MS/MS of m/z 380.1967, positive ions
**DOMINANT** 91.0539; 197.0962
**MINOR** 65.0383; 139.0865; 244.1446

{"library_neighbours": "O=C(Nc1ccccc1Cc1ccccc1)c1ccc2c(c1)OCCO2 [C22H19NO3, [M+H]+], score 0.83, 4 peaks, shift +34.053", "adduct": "[M+H]+", "candidate_formulas": "C22H25N3O3 (-0.4 ppm), C12H23F2N9O3 (+0.6 ppm), C14H27ClFN7O2 (-1.2 ppm), C15H30F4NO3P (-1.4 ppm), C15H22FN9O2 (+3.6 ppm); 29 CHNOPSFCl formulas within 5 ppm", "formula": "C22H25N3O3", "diagnostic_ions": "91.0539 = benzyl/tropylium", "groups": "lactam, methoxy, urea, benzene ring, piperazine", "smiles": "COc1ccccc1C(NC(=O)N1CCN(C2CC2)C(=O)C1)c1ccccc1", "instrument": "Orbitrap ID-X", "collision_energy": "NCE 15/20/60 merged"}
